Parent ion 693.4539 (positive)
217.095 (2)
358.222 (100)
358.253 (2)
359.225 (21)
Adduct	[2M+Na]+
Formula	C17H29N5O2
Name	3-ethyl-N-methyl-N-({7-methyl-8-oxo-5H,6H,7H,8H-[1,2,4]triazolo[4,3-a]pyrazin-3-yl}methyl)heptanamide
Smiles	CCCCC(CC)CC(=O)N(C)Cc1nnc2n1CCN(C)C2=O
Instrument	Bruker timsTOF Pro 2
Collision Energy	60 eV
Ccs	267.6
